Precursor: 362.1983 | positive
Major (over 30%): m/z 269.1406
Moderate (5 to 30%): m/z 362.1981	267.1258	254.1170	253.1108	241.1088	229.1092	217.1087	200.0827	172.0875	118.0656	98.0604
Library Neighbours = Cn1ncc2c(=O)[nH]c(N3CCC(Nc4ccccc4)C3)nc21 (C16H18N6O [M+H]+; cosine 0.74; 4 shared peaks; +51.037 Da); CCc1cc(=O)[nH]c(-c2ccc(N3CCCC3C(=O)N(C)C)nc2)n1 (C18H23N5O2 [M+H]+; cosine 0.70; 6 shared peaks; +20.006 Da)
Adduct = [M+H]+
Neutral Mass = 361.1903
Candidate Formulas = C10H26ClF2N9O (-1.8 ppm), C21H23N5O (+2.1 ppm), C20H27NO5 (+5.8 ppm), C13H30ClF2N5S (+8.8 ppm), C21H28FNOS (+9.6 ppm); 41 CHNOPSFCl formulas within 10 ppm
Formula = C21H23N5O
Fragments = 269.1406 C15H17N4O+; 241.1088 C13H13N4O+; 229.1092 C12H13N4O+; 217.1087 C11H13N4O+; 172.0875 C10H10N3+
Smiles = CCc1cc(=O)[nH]c(-c2ccc(N3CCC(Nc4ccccc4)C3)nc2)n1
Name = 6-ethyl-2-{6-[3-(phenylamino)pyrrolidin-1-yl]pyridin-3-yl}-3,4-dihydropyrimidin-4-one
Instrument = Bruker timsTOF Pro 2
Collision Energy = 40 eV
Ccs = 198.9
